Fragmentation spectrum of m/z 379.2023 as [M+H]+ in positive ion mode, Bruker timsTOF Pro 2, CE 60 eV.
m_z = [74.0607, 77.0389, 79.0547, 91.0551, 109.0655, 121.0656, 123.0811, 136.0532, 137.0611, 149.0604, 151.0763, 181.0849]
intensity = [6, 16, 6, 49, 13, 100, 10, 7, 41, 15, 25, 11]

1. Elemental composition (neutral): C23H26N2O3
2. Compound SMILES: COCOc1ccc(OC)cc1CN1CC=C(c2c[nH]c3ccccc23)CC1
